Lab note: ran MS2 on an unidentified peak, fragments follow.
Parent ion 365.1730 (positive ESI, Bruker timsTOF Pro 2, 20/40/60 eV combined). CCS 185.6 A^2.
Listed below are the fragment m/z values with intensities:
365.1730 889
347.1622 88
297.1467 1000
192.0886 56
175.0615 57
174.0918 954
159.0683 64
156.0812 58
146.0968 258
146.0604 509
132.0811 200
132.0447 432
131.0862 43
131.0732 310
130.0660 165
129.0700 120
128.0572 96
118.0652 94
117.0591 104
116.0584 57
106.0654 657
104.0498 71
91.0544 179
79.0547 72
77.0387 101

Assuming [M+H]+, subtracting the adduct gives 365.1730 - 1.0073 = 364.1657 Da for the neutral.
Within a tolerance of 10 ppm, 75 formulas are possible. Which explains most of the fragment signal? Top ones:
C17H25N4O3P -1.9 ppm, 97%
C10H22FN10O2P +2.3 ppm, 99%
C18H25ClN4O2 -2.4 ppm, 97%
C19H20N6O2 +2.6 ppm, 98%
C19H28N2OS2 +3.9 ppm, 96%
Result: C19H20N6O2 (+2.6 ppm, RDBE 13). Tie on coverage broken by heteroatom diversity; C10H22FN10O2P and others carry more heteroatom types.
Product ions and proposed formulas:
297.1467 C15H17N6O+, loss of C4H4O
174.0918 C11H12NO+, loss of C8H9N5O
146.0968 C10H12N+, loss of C9H9N5O2
146.0604 C9H8NO+, loss of C10H13N5O
132.0447 C8H6NO+, loss of C11H15N5O
131.0732 C9H9N+, loss of C10H12N5O2
106.0654 C7H8N+, loss of C12H13N5O2
Each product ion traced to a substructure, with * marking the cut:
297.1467 *Nc1cccc(CNC(=O)c2nc3nc(C)cc(C)n3n2)c1
174.0918 *Cc1cccc(NC(=O)C2CC2)c1
The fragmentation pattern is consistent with Cc1cc(C)n2nc(C(=O)NCc3cccc(NC(=O)C4CC4)c3)nc2n1, formula C19H20N6O2.
